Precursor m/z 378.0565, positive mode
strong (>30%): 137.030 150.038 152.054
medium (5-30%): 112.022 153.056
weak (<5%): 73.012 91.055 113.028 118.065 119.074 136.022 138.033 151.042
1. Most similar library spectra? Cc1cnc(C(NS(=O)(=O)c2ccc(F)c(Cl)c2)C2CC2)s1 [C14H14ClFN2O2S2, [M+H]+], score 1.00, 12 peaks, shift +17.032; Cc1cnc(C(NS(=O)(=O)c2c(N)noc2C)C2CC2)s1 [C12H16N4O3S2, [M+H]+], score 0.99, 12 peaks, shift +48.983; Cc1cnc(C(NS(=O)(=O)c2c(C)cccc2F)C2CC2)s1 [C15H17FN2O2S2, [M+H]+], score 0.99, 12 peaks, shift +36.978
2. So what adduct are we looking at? [M+H]+
3. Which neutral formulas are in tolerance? C16H15N3O4S2 (-3.1 ppm), C14H14F3N3O2S2 (+3.4 ppm), C11H12F5N3O4S (+6.2 ppm), C10H17FNO11P (-8.2 ppm); 157 CHNOPSFCl formulas within 10 ppm
4. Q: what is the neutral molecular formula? C14H14F3N3O2S2
5. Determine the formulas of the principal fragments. 112.022 C5H6NS+
6. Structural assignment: Cc1cnc(C(NS(=O)(=O)c2ccc(C(F)(F)F)nc2)C2CC2)s1
7. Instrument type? Bruker timsTOF Pro 2
8. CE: 40 eV
9. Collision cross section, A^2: 179.9
